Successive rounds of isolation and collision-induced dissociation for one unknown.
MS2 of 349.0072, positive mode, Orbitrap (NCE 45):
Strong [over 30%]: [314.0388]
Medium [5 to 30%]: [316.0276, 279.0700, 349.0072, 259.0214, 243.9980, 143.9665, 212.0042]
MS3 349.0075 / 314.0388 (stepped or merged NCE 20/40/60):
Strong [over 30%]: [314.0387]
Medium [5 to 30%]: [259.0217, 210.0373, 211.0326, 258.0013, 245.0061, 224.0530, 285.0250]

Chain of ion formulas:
C15H11Cl2N4S+, minus Cl gives C15H11ClN4S+
Give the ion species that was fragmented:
[M+H]+
Proposed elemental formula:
C15H10Cl2N4S
Please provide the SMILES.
Cc1nnc2n1-c1sc(Cl)cc1C(c1ccccc1Cl)=NC2
